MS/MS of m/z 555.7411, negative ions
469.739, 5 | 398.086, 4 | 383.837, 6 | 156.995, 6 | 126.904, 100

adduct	[M-H]-
neutral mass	556.7482
formula	C9H6I3NO3
fragments	469.739 C6H3I3N-; 383.837 C8H4I2NO-
class	Benzene and substituted derivatives / Benzoic acids and derivatives
name	Acetrizoic acid
smiles	CC(=O)Nc1c(I)cc(I)c(C(=O)O)c1I
instrument	Orbitrap ID-X
collision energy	NCE 15%
